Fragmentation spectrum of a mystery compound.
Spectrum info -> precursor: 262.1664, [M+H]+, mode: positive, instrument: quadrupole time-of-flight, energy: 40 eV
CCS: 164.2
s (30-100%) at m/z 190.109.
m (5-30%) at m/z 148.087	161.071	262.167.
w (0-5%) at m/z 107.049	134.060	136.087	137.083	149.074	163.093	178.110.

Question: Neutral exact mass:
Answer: 261.1590
Question: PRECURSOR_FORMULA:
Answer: C13H20N5O+
Question: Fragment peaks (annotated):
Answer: 190.109 C9H12N5+, 178.110 C8H12N5+
Question: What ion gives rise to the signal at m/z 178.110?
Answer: C8H12N5+
Question: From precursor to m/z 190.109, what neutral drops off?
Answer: C4H8O
Question: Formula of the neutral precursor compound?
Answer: C13H19N5O
Question: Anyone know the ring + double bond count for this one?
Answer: 7
Question: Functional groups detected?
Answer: alcohol; aniline nitrogen; pyrimidine
Question: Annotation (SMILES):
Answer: CCCc1cc(N2CC(O)(CC)C2)n2ncnc2n1
